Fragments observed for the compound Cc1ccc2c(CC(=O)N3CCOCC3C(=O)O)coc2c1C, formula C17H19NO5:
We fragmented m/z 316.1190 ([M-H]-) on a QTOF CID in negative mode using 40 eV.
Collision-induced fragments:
(129.0718 0.081) <C10H9->
(130.0509 1.000) <C5H8NO3->
(157.0663 0.255) <C11H9O->
(185.0612 0.360) <C12H9O2->
